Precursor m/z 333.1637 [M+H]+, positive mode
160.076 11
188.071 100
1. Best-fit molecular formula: C18H24N2O2S
2. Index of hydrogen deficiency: 8
3. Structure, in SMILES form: c1cc(N2CCCC2=O)ccc1C(=O)N1CCSC(C)(C)CC1
4. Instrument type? Bruker timsTOF Pro 2
5. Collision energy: 40 eV
6. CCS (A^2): 184.1
